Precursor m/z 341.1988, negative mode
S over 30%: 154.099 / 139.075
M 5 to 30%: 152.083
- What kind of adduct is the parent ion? [M-H]-
- Which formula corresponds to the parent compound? C19H26N4O2
- Give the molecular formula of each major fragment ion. 154.099 C7H12N3O-, 152.083 C7H10N3O-
- Identify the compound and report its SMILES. COCCc1cc(NC(=O)NCC2(C)Cc3ccccc3C2)n(C)n1
- MS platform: Bruker timsTOF Pro 2
- Energy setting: 40 eV
- Collision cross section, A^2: 198.7
